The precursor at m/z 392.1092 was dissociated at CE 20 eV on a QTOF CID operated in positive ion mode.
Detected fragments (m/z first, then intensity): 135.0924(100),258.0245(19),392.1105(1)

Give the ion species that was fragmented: [M+H]+. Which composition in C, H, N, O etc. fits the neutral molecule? C18H16ClF2N5O. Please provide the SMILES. Cn1ncc2c1CCCC2Nc1cnn(-c2ccc(F)cc2F)c(=O)c1Cl.
